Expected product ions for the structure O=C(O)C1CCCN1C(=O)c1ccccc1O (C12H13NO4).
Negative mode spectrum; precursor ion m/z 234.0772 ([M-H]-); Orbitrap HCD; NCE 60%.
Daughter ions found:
{41.9983, 4} {66.0348, 4} {91.0188, 4} {92.0267, 10} {93.0345, 100} {114.0560, 58} {121.0295, 16} {144.0454, 5} {147.0325, 3} {162.0559, 9} {170.0611, 7} {190.0872, 6}
